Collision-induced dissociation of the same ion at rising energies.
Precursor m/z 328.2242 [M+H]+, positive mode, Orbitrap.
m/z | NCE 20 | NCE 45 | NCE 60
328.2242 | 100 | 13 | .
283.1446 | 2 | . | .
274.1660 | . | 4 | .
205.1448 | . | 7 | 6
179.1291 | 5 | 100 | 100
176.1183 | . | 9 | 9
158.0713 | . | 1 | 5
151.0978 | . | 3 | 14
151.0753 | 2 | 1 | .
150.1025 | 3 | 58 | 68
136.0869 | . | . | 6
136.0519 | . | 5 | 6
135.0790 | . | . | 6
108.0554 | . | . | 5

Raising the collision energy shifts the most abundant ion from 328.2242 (C17H26N7+) to 179.1291 (C9H15N4+).
1. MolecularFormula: C17H25N7
2. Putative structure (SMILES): CCNc1cc(C)nc(N2CCN(c3ncc(CC)cn3)CC2)n1
